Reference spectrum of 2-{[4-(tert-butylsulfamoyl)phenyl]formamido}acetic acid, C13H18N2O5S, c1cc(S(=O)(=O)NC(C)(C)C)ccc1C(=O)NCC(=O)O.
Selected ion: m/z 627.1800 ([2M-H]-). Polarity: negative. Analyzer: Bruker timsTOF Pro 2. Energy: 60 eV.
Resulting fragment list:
• 136.0435,8
• 205.1343,5
• 212.0753,100
• 214.0906,8
• 241.1013,9
• 269.0962,23
• 313.0860,5
Ion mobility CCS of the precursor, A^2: 241.9
